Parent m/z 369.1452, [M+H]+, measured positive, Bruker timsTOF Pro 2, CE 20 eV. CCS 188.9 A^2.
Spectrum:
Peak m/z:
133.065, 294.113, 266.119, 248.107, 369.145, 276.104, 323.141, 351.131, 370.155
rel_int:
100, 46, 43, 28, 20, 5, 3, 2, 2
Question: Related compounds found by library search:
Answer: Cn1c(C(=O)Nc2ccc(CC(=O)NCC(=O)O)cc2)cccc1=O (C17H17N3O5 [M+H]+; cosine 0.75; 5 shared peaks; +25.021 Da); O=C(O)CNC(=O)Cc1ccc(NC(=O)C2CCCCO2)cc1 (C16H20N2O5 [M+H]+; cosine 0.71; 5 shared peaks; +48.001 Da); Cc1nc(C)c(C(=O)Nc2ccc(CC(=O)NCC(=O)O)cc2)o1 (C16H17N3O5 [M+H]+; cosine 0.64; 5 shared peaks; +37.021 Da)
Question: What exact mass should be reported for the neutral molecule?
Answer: 368.1372
Question: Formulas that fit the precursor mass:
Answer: C20H20N2O5 (+1.9 ppm), C11H25N6O4PS (-4.4 ppm), C20H20F4O2 (-5.5 ppm), C16H30FO2PS2 (-8.0 ppm); 101 CHNOPSFCl formulas within 10 ppm
Question: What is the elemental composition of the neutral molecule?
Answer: C20H20N2O5
Question: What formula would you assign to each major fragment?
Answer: 323.141 C19H19N2O3+; 294.113 C18H16NO3+; 276.104 C18H14NO2+; 266.119 C17H16NO2+; 248.107 C17H14NO+; 133.065 C9H9O+
Question: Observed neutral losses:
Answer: CH2O2 (formic acid (or H2O + CO)) to 323.141, C2H5NO2 (glycine) to 294.113
Question: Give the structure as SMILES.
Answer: c1cc(NC(=O)C2OCCc3ccccc32)ccc1CC(=O)NCC(=O)O
